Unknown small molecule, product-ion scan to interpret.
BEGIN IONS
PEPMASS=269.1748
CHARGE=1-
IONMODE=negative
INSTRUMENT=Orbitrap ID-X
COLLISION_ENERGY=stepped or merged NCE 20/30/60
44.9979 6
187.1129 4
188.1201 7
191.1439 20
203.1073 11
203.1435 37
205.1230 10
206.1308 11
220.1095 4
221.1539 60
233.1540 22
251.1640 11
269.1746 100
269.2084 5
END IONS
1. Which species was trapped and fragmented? [M-H]-
2. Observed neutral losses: H2O (water) to 251.1640, H4O2 (two waters) to 233.1540
3. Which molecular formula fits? C15H26O4
4. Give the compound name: 12-Hydroxy-6-epi-albrassitriol
5. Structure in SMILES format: C1(C)(C)CCCC2(C)C1C(O)C=C(CO)C2(O)CO
